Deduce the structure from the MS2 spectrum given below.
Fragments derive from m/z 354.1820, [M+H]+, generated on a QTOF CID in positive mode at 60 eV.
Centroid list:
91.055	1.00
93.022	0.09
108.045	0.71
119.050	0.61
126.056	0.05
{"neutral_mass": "353.1739", "formula": "C20H23N3O3", "smiles": "COc1ccnc(C(=O)N2CCC(NC(=O)c3ccc(C)cc3)CC2)c1"}
